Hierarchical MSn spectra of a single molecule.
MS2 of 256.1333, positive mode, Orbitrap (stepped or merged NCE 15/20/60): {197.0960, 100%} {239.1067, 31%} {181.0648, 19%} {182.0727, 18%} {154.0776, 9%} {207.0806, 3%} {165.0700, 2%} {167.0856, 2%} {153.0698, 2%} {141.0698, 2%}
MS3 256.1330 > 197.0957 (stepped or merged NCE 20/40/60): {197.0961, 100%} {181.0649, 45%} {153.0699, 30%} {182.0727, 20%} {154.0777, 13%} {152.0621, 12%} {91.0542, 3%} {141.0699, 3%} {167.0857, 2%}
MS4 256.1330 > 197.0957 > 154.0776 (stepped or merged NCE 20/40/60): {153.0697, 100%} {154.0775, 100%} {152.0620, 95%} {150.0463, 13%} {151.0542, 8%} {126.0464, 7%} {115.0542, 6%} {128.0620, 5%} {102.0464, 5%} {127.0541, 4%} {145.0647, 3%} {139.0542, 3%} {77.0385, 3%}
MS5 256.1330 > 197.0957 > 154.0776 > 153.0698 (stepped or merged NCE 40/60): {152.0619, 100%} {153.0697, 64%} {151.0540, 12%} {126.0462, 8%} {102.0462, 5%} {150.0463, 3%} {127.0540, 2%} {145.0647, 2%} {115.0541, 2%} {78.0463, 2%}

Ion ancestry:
C16H18NO2+ -(C2H5NO)-> C14H13O+ -(C2H3O)-> C12H10+ -(H)-> C12H9+
Which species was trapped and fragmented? [M+H]+
Proposed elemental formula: C16H17NO2
Which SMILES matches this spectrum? c1ccccc1-c1ccc(C(N)CC(=O)OC)cc1
